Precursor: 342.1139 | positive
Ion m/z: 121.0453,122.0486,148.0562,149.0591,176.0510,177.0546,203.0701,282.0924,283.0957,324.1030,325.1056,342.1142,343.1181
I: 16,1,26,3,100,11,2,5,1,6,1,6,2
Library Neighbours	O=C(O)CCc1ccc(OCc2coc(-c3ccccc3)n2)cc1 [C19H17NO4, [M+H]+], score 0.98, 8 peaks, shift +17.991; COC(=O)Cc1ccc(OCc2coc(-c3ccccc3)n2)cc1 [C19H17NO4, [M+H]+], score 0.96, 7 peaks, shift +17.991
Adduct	[M+H]+
Formula	C19H16FNO4
Neutral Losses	H2O (water) to 324.1030, C2H4O2 (acetic acid) to 282.0924
Smiles	O=C(O)CCc1ccc(OCc2coc(-c3cccc(F)c3)n2)cc1
Instrument	Bruker timsTOF Pro 2
Collision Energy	20 eV
Ccs	170.5
